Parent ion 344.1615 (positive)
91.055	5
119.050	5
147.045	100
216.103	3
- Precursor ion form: [M+H]+
- Give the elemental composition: C18H21N3O4
- Ion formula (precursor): C18H22N3O4+
- Identify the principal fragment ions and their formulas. 216.103 C13H14NO2+, 147.045 C9H7O2+, 119.050 C8H7O+, 91.055 C7H7+
- In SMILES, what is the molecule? CCn1cc(OC2COCC2NC(=O)c2ccc3c(c2)CCO3)cn1
- Instrument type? Bruker timsTOF Pro 2
- Collision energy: 40 eV
- CCS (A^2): 180.7
